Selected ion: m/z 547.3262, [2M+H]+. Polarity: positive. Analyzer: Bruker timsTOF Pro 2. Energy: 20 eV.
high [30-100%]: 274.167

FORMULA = C14H19N5O
